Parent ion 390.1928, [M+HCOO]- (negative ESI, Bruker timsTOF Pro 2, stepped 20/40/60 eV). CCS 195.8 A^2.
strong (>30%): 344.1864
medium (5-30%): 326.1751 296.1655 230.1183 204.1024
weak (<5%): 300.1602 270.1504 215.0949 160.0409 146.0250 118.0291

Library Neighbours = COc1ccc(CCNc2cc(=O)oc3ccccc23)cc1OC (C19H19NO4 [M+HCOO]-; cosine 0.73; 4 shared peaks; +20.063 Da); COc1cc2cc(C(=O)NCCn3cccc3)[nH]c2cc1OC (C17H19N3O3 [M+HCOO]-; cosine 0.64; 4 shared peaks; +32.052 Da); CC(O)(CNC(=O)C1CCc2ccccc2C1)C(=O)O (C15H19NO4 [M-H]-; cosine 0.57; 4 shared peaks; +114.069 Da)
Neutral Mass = 345.1940
Candidate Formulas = C11H29FN5O4P (+1.4 ppm), C20H27NO4 (+1.7 ppm), C13H24FN7O3 (+6.2 ppm), C10H26ClF2N9 (-6.3 ppm); 27 CHNOPSFCl formulas within 10 ppm
Formula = C20H27NO4
Fragments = 344.1864 C20H26NO4-; 326.1751 C20H24NO3-; 230.1183 C14H16NO2-
Smiles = O=C(NC1CC(O)C12CCOCC2)c1cccc(OC2CCCC2)c1
